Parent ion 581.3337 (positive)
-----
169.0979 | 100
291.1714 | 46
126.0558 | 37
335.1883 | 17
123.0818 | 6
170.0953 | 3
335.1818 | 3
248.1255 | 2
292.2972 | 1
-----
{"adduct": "[2M+H]+", "formula": "C16H22N2O3", "fragments": "291.1714 C16H23N2O3+; 169.0979 C8H13N2O2+; 126.0558 C6H8NO2+; 123.0818 C8H11O+", "rdbe": "7", "smiles": "Cc1cc(C)cc(OCCNC(=O)C2CC(=O)N(C)C2)c1", "name": "N-[2-(3,5-dimethylphenoxy)ethyl]-1-methyl-5-oxopyrrolidine-3-carboxamide", "instrument": "Bruker timsTOF Pro 2", "collision_energy": "40 eV", "ccs": "235.8"}
